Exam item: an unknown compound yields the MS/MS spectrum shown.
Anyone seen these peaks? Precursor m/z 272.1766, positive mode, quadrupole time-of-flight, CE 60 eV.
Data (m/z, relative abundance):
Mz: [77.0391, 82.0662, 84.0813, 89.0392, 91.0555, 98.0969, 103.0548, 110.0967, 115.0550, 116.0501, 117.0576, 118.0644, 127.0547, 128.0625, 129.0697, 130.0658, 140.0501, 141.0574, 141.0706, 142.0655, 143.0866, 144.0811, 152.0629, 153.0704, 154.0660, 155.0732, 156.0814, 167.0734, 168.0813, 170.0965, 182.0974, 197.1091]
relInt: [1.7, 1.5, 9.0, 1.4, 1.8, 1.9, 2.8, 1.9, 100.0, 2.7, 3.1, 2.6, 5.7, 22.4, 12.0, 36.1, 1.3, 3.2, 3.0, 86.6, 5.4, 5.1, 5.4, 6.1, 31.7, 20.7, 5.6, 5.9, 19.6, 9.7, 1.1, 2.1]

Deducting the [M+H]+ adduct from the precursor gives 272.1766 - 1.0073 = 271.1693 Da.
Candidate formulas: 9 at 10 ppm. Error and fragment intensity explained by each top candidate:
C13H22FN3O2 -1.0 ppm, 10%
C14H26NO2P -2.9 ppm, 11%
C16H21N3O +3.2 ppm, 99%
C15H26ClNO -3.6 ppm, 4%
C9H18FN9 +8.9 ppm, 66%
C16H21N3O explains the most fragment signal, so it is taken as the formula (+3.2 ppm, 8 rings plus double bonds).
Identify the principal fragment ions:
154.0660 C11H8N+, loss of C5H14N2O
142.0655 C10H8N+, loss of C6H14N2O
130.0658 C9H8N+, loss of C7H14N2O; indolylmethyl (quinolinium)
128.0625 C10H8+, loss of C6H14N3O
115.0550 C9H7+, loss of C7H15N3O
Structure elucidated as CC(C(N)=O)N1CCC(c2c[nH]c3ccccc23)CC1; its formula is C16H21N3O.
